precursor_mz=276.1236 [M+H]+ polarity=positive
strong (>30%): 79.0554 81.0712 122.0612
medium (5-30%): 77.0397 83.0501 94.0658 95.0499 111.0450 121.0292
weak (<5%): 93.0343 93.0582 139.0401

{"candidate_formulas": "C7H19ClFN5O3 (+1.0 ppm), C15H17NO4 (+2.1 ppm), C16H13N5 (-2.8 ppm), C10H18ClN5O2 (+5.2 ppm); 18 CHNOPSFCl formulas within 10 ppm", "formula": "C15H17NO4", "fragments": "122.0612 C7H8NO+, 81.0712 C6H9+, 79.0554 C6H7+", "smiles": "O=C(O)C1c2ccoc2CCN1C(=O)C1CC2CC2C1", "instrument": "Bruker timsTOF Pro 2", "collision_energy": "60 eV", "ccs": "159.8"}
